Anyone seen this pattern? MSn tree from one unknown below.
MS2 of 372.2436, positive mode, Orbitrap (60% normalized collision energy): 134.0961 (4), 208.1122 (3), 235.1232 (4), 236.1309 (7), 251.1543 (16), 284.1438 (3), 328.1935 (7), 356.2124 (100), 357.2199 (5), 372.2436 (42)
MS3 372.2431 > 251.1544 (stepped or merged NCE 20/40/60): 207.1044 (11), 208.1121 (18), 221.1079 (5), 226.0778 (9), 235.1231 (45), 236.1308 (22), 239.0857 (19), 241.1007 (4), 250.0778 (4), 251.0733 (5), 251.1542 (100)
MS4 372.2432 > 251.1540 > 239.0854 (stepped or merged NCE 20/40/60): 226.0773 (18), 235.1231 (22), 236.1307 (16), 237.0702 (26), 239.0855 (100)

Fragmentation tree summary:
C25H30N3+ -(C8H11N)-> C17H19N2+
- State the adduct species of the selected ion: [M]+
- Which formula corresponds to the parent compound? C25H30N3+
- Any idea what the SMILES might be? CN(C)c1ccc(C(=C2C=CC(=[N+](C)C)C=C2)c2ccc(N(C)C)cc2)cc1
- Name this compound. Gentian violet cation
